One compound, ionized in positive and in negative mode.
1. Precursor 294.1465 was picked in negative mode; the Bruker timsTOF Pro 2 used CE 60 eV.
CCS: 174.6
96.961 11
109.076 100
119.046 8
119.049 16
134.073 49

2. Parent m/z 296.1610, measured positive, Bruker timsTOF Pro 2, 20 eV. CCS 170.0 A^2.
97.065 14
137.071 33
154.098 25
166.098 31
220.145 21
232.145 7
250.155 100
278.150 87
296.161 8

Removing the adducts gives 295.1538 from 294.1465 as [M-H]-; 295.1537 from 296.1610 as [M+H]+.
Q: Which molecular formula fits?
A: C14H21N3O4
Q: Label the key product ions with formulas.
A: from the [M+H]+ precursor, 278.150 C14H20N3O3+, 250.155 C13H20N3O2+, 166.098 C8H12N3O+, 154.098 C7H12N3O+, 137.071 C7H9N2O+
Q: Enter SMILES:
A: CC(C)c1cc(C(=O)NCC2(C(=O)O)CCOCC2)n[nH]1
